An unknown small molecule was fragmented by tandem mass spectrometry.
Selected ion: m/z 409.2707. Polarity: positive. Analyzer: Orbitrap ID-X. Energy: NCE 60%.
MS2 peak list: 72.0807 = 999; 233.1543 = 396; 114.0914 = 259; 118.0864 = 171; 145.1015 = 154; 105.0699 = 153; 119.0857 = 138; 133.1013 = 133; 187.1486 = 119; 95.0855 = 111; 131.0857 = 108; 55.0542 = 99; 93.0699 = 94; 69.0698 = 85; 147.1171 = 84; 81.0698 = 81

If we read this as [M+NH4]+, the neutral should be 409.2707 - 18.0338 = 391.2369 Da.
16 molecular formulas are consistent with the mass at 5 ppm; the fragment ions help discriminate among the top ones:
C23H37NS2 +0.3 ppm, 74%
C23H29N5O -0.9 ppm, 82%
C22H33NO5 +2.6 ppm, 100%
C20H30FN5O2 -3.8 ppm, 100%
Result: C22H33NO5 (+2.6 ppm, RDBE 7). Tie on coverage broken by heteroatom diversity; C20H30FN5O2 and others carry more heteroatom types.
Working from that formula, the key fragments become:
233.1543 C15H21O2+, loss of C7H16N2O3
145.1015 C11H13+, loss of C11H24N2O5
118.0864 C5H12NO2+, loss of C17H25NO3
114.0914 C6H12NO+, loss of C16H25NO4
72.0807 C4H10N+, loss of C18H27NO5; valine immonium
Substructures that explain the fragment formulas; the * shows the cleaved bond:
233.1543 *C1CCC(C)(C)C2CCC3=C(COC3=O)C12C
118.0864 *NC(C(=O)O*)C(C)C
114.0914 *C(NC(C)=O)C(C)C
72.0807 *NC(*)C(C)C
Biosynthesis-based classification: Terpenoids; Sesquiterpenoids; Drimane sesquiterpenoids
What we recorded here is Purpuride, with formula C22H33NO5 and SMILES CC(=O)NC(C(=O)OC1CCC(C)(C)C2CCC3=C(COC3=O)C12C)C(C)C.
